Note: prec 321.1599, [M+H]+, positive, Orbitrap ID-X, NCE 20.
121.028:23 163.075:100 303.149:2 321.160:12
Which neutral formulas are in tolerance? C20H20N2O2 (+0.5 ppm), C13H20N8S (-1.7 ppm), C17H24ClF3 (+2.4 ppm), C15H21ClN6 (+3.1 ppm), C15H20F4N2O (+4.5 ppm); 18 CHNOPSFCl formulas within 5 ppm. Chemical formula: C20H20N2O2. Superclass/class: Quinolines and derivatives. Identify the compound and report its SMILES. Cc1ccc2cccc(NC(=O)c3ccc(OC(C)C)cc3)c2n1.
